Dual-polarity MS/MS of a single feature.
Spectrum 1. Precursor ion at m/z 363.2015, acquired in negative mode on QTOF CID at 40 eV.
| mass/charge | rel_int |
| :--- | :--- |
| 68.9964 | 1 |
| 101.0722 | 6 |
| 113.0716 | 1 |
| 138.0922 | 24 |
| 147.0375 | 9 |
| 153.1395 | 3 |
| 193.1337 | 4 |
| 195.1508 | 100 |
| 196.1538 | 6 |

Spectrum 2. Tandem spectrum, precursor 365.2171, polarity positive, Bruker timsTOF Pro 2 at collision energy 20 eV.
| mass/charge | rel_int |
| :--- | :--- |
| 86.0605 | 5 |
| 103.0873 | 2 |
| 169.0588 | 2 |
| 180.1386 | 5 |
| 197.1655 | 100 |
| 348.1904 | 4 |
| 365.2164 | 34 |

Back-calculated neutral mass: 364.2088 from 363.2015 as [M-H]-; 364.2098 from 365.2171 as [M+H]+.
Anyone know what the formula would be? C16H27F3N4O2. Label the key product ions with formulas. from the [M-H]- precursor, 195.1508 C11H19N2O-; 193.1337 C11H17N2O-; 147.0375 C5H5F2N2O-; 138.0922 C8H12NO-; 101.0722 C4H9N2O-. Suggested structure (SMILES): C(=O)(NC(CCN)C(F)(F)F)N1CCN(C(C)=O)C2(CCCCC2)C1.
